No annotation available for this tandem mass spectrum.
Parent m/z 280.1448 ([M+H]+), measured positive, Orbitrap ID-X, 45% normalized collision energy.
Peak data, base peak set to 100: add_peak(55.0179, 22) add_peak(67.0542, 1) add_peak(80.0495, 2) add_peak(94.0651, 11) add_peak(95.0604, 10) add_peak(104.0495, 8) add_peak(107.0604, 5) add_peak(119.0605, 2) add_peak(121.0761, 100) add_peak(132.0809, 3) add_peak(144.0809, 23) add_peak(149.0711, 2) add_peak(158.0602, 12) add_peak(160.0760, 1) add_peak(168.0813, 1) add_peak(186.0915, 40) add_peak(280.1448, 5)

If [M+H]+ is correct, the neutral compound is 280.1448 - 1.0073 = 279.1375 Da.
Candidates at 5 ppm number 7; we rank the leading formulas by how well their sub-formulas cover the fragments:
C17H17N3O +1.3 ppm, 100%
C14H18FN3O2 -2.8 ppm, 100%
C7H15F2N9O +2.7 ppm, 95%
C15H22NO2P -4.6 ppm, 51%
C9H19ClFN7 +0.3 ppm, 41%
Candidate C17H17N3O preferred (+1.3 ppm, RDBE 11); candidates such as C14H18FN3O2 achieve the same coverage only with more heteroatom kinds.
Product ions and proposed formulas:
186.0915 C12H12NO+, loss of C5H6N2
158.0602 C10H8NO+, loss of C7H10N2
144.0809 C10H10N+, loss of C7H8N2O
121.0761 C7H9N2+, loss of C10H9NO
95.0604 C5H7N2+, loss of C12H11NO
94.0651 C6H8N+, loss of C11H10N2O
55.0179 C3H3O+, loss of C14H15N3
Fragment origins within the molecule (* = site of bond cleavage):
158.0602 *C(=O)c1cn(C)c2ccccc12
121.0761 *C1CCc2nc[nH]c2C1
Result: Ramosetron | C17H17N3O | Cn1cc(C(=O)C2CCc3nc[nH]c3C2)c2ccccc21
Chiral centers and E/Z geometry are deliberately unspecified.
